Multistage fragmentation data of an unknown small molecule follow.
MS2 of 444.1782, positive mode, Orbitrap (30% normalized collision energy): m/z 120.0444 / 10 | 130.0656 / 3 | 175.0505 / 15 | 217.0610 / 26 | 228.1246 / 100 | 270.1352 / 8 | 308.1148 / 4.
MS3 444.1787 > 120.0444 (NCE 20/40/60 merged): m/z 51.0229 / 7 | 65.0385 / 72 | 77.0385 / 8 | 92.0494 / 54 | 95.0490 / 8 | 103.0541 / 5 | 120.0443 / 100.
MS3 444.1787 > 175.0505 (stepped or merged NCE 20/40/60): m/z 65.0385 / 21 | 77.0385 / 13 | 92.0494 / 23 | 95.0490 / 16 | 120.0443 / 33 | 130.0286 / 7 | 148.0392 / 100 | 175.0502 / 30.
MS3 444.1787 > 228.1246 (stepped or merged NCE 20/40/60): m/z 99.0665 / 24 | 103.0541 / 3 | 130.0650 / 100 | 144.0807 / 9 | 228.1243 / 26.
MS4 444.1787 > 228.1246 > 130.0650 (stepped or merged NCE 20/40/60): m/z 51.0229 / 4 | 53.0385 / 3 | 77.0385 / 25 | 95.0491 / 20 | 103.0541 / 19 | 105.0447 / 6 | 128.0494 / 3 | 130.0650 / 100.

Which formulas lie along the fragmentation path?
C23H22N7O3+ -(C16H16N6O2)-> C7H6NO+
C23H22N7O3+ -(C14H15N5O)-> C9H7N2O2+
C23H22N7O3+ -(C11H8N2O3)-> C12H14N5+ -(C3H6N4)-> C9H8N+
1. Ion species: [M+H]+
2. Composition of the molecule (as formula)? C23H21N7O3
3. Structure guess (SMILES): O=C(CC1NC(=O)c2ccccc2NC1=O)Nc1n[nH]c(CCc2c[nH]c3ccccc23)n1
